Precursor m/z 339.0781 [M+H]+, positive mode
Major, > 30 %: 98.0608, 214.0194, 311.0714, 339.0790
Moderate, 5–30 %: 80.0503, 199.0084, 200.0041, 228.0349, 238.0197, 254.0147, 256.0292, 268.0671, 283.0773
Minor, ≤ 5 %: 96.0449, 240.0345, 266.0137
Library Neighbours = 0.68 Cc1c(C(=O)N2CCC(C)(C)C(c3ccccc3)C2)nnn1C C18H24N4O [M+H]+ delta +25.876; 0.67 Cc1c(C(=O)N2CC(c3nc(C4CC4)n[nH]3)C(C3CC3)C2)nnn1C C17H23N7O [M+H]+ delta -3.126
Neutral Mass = 338.0701
Formula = C15H16Cl2N4O
Precursor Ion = C15H17Cl2N4O+
Groups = amide; benzene ring; aryl chloride
Smiles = n1nc(C(=O)N2CCc3cc(Cl)cc(Cl)c3C2C)cn1CC
Instrument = Bruker timsTOF Pro 2
Collision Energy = 20 eV
Ccs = 175.2
